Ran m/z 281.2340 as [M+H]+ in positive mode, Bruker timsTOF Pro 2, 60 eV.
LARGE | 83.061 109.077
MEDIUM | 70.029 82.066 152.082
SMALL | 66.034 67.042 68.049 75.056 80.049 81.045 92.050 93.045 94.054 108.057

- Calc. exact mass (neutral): 280.2263
- Which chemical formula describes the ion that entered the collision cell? C15H29N4O+
- Propose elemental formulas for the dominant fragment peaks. 109.077 C6H9N2+, 83.061 C4H7N2+, 70.029 C3H4NO+
- Which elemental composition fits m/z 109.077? C6H9N2+
- Precursor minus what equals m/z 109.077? C9H20N2O
- Neutral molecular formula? C15H28N4O
- Compute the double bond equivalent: 4
- Does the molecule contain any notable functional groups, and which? urea; pyrazole
- Identified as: 1-[1-(1-tert-butyl-3-methyl-1H-pyrazol-4-yl)ethyl]-3-methyl-3-(propan-2-yl)urea
- SMILES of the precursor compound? Cc1nn(C(C)(C)C)cc1C(C)NC(=O)N(C)C(C)C
